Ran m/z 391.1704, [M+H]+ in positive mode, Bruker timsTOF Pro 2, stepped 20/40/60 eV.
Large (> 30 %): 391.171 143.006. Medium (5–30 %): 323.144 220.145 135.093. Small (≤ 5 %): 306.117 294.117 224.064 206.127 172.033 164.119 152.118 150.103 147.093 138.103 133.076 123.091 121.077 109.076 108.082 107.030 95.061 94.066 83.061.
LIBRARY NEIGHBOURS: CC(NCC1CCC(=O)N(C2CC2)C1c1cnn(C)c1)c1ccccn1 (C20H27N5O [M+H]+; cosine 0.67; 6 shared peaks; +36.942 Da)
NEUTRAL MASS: 390.1623
FORMULA: C20H24ClFN4O
FRAGMENTS: 323.144 C16H21ClFN4+; 220.145 C12H18N3O+; 172.033 C8H8ClFN+; 152.118 C8H14N3+; 150.103 C8H12N3+; 143.006 C7H5ClF+; 95.061 C5H7N2+; 83.061 C4H7N2+
SMILES: Cn1cncc1C1CN(Cc2cccc(Cl)c2F)CC1CNC(=O)C1CC1
